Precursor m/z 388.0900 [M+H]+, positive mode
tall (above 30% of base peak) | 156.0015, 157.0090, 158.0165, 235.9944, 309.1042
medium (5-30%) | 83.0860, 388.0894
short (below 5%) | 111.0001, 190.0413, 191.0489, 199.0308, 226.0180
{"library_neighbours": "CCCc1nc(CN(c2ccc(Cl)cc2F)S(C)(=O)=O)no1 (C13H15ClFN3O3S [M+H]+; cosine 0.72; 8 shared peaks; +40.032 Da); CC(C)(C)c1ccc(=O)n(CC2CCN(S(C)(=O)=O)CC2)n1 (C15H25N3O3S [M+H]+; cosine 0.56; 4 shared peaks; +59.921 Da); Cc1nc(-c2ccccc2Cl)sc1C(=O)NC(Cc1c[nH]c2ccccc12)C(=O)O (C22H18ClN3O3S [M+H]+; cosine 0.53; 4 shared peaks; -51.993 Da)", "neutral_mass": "387.0820", "candidate_formulas": "C9H19ClFN9OS2 (+0.2 ppm), C16H19ClFN3O3S (+2.0 ppm), C12H18ClN9S2 (+3.1 ppm); 170 CHNOPSFCl formulas within 10 ppm", "formula": "C16H19ClFN3O3S", "groups": "aniline nitrogen, sulfonamide, benzene ring, aryl fluoride, aryl chloride", "smiles": "S(C)(=O)(=O)N(Cc1noc(C2CCCCC2)n1)c1ccc(Cl)cc1F", "instrument": "Bruker timsTOF Pro 2", "collision_energy": "20/40/60 eV combined", "ccs": "186.2"}
